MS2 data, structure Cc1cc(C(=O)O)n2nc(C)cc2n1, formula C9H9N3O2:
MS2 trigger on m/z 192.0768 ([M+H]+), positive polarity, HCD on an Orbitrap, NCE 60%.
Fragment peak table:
- 54.0336: 178
- 64.0179: 435
- 66.0335: 31
- 78.0335: 38
- 81.0444: 920
- 105.0444: 1000
- 106.0397: 40
- 146.0710: 219
